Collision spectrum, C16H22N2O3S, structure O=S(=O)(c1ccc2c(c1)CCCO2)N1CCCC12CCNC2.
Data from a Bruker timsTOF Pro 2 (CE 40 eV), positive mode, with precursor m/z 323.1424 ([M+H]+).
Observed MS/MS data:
77.039 = 27 (C6H5+) | 79.054 = 36 (C6H7+) | 80.049 = 25 (C5H6N+) | 82.065 = 29 (C5H8N+) | 94.065 = 30 (C6H8N+) | 96.081 = 56 (C6H10N+) | 103.054 = 36 (C8H7+) | 105.033 = 37 (C7H5O+) | 105.070 = 233 (C8H9+) | 108.081 = 76 (C7H10N+) | 109.089 = 155 (C7H11N+) | 110.096 = 148 (C7H12N+) | 125.108 = 22 (C7H13N2+) | 133.065 = 871 (C9H9O+) | 149.060 = 432 | 161.071 = 266 | 181.032 = 21 (C9H9O2S+) | 197.027 = 1000 (C9H9O3S+) | 306.116 = 225 (C16H20NO3S+) | 323.143 = 72 (C16H23N2O3S+)
